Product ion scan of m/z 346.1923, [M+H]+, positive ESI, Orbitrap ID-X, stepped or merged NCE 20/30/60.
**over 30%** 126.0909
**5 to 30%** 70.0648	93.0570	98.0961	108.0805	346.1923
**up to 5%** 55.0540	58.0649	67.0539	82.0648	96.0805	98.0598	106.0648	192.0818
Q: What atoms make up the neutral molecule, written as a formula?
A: C19H24FN3O2
Q: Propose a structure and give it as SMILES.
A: CN1CCC(C(=O)N2CCCC(c3nc4ccc(F)cc4o3)C2)CC1
